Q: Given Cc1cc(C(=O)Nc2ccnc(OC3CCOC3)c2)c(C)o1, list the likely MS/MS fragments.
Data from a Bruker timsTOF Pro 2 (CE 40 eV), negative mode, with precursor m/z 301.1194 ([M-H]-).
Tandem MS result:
108.045	114	C6H6NO-
109.041	999	C5H5N2O-
135.020	46	C6H3N2O2-
149.072	376	C8H9N2O-
159.056	68	C9H7N2O-
179.083	294	C9H11N2O2-
189.067	90	C10H9N2O2-
231.077	169	C12H11N2O3-
Ion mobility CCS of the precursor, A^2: 181.6
